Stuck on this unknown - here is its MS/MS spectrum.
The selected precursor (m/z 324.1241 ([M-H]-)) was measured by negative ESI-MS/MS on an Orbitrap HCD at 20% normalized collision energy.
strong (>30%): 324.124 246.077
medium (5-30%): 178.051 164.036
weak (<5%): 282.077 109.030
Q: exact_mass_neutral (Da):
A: 325.1314
Q: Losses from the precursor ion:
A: C6H6 (benzene) to 246.077
Q: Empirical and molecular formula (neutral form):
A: C19H19NO4
Q: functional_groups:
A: amide; alcohol; benzene ring
Q: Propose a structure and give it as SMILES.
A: O=C(NCC(O)(c1ccccc1)C1CC1)c1ccc2c(c1)OCO2
